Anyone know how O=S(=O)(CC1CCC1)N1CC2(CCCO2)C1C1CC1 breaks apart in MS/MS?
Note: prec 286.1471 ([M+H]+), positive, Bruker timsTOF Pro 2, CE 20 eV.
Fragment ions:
5-30%: [69.0705 [C5H9+], 93.0704 [C7H9+], 94.0656 [C6H8N+], 99.0681 [C5H9NO+], 108.0813 [C7H10N+], 109.1019 [C8H13+], 110.0970 [C7H12N+], 125.0965 [C8H13O+], 136.1126 [C9H14N+], 152.1077 [C9H14NO+], 153.1151 [C9H15NO+], 200.0741 [C9H14NO2S+], 222.1860, 286.1476 [C14H24NO3S+]]
30-100%: [137.0965 [C9H13O+], 154.1230 [C9H16NO+]]
Collision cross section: 164.1
